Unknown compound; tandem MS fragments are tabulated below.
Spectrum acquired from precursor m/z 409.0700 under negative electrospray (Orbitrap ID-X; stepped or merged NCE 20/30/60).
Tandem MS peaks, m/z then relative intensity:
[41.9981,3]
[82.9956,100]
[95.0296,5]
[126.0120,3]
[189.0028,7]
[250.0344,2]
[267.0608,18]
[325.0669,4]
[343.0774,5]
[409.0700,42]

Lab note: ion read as [M-H]-, so M = 409.0700 + 1.0073 = 410.0773 Da.
Accurate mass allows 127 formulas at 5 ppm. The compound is C18H19FN2O4S2 (+0.6 ppm, 10 rings plus double bonds).
Product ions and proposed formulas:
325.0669 C14H14FN2O4S-, loss of C4H4S
267.0608 C12H12FN2O2S-, loss of C6H6O2S
189.0028 C7H6FO3S-, loss of C11H12N2OS
95.0296 C6H4F-, loss of C12H14N2O4S2
82.9956 C4H3S-, loss of C14H15FN2O4S
ID: COc1ccc(F)cc1S(=O)(=O)N1CC2CC1CC2NC(=O)c1cccs1  FORMULA: C18H19FN2O4S2
